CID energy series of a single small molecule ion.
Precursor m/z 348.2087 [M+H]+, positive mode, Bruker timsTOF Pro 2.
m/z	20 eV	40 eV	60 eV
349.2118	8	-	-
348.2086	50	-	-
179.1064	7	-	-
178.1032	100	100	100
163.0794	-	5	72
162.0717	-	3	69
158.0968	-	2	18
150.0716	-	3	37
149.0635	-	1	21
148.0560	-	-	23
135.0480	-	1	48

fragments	178.1032 C11H13FN+, 163.0794 C10H10FN+, 162.0717 C10H9FN+, 158.0968 C11H12N+, 150.0716 C9H9FN+, 149.0635 C9H8FN+, 148.0560 C9H7FN+, 135.0480 C8H6FN+
formula	C19H26FN3O2
smiles	CC(=O)NC1CCCN(C(=O)CN2CCCc3c(C)ccc(F)c32)C1
